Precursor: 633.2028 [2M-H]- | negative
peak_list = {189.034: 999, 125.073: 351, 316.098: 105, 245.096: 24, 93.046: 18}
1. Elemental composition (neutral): C12H19N3O5S
2. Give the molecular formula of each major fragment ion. 189.034 C6H9N2O3S-; 125.073 C6H9N2O-
3. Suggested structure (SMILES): C(=O)(O)C1CCCCN1S(=O)(=O)c1cnn(CCOC)c1
4. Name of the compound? 1-{[1-(2-methoxyethyl)-1H-pyrazol-4-yl]sulfonyl}piperidine-2-carboxylic acid
5. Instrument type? Bruker timsTOF Pro 2
6. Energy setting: 60 eV
7. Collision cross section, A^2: 233.2
